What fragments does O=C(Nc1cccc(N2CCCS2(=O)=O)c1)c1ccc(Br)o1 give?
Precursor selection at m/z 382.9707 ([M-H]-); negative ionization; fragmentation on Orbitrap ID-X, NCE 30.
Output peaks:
<pre>
63.9619/18
78.9183/100
90.9853/19
173.0713/5
237.0330/19
290.9766/5
303.0437/4
382.9701/16
</pre>
